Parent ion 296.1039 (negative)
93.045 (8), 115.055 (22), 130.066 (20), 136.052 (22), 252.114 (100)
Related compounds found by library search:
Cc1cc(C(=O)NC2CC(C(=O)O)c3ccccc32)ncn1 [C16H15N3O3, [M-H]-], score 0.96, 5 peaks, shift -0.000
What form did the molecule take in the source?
[M-H]-
Chemical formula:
C16H15N3O3
What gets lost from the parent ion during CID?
CO2 (carbon dioxide) to 252.114
Which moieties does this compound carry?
carboxylic acid; amide; benzene ring
Give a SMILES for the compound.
Cc1cnc(C(=O)NC2CC(C(=O)O)c3ccccc32)cn1
Which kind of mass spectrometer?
Bruker timsTOF Pro 2
Which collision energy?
20/40/60 eV combined
Collision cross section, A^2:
187.0
